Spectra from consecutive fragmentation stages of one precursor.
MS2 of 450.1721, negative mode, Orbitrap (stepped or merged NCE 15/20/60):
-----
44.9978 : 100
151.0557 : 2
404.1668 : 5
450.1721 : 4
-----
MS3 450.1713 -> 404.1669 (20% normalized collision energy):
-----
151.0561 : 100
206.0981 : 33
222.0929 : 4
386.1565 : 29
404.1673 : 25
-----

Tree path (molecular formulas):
C23H26F2NO6- -(CH2O2)-> C22H24F2NO4-
- What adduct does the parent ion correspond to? [M+HCOO]-
- Neutral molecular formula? C22H25F2NO4
- Structure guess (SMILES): c1(F)ccc2c(c1)CCC(C(O)CNCC(O)C1CCc3cc(F)ccc3O1)O2
- Name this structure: Levonebivolol
